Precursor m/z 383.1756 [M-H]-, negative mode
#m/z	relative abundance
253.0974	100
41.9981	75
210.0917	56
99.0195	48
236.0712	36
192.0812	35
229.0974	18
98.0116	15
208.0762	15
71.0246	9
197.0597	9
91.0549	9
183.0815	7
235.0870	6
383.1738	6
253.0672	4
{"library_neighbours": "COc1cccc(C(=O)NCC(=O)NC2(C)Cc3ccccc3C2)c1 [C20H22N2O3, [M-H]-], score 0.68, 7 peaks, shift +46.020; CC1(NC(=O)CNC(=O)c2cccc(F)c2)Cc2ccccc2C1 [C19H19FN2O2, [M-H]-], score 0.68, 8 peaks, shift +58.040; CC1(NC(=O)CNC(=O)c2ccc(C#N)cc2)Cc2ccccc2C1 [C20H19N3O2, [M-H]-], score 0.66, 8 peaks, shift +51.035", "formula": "C25H24N2O2", "fragments": "253.0974 C15H13N2O2-; 236.0712 C15H10NO2-; 229.0974 C13H13N2O2-; 210.0917 C14H12NO-; 192.0812 C14H10N-; 99.0195 C3H3N2O2-; 98.0116 C3H2N2O2-; 41.9981 CNO-", "smiles": "C(=O)(CNC(=O)c1ccc(-c2ccccc2)cc1)NC1CCCc2ccccc21", "instrument": "Orbitrap ID-X", "collision_energy": "NCE 45%"}
